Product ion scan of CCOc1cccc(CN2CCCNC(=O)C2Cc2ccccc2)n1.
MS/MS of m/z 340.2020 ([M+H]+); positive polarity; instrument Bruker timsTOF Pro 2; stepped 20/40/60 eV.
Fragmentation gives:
{77.0392, 5} <C6H5+>|{80.0504, 23} <C5H6N+>|{105.0704, 65} <C8H9+>|{108.0449, 31} <C6H6NO+>|{132.0814, 5} <C9H10N+>|{134.0970, 17} <C9H12N+>|{136.0764, 35} <C8H10NO+>|{137.0735, 23} <C7H9N2O+>|{151.0872, 19} <C8H11N2O+>|{153.1029, 22} <C8H13N2O+>|{160.1127, 24} <C11H14N+>|{165.1029, 52} <C9H13N2O+>|{179.1187, 100} <C10H15N2O+>|{269.1656, 21} <C17H21N2O+>|{312.2078, 60} <C19H26N3O+>|{340.2027, 29} <C20H26N3O2+>
